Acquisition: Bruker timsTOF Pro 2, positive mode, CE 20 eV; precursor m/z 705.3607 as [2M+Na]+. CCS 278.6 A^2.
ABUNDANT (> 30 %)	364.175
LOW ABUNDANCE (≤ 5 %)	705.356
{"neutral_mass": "341.1852", "formula": "C18H23N5O2"}
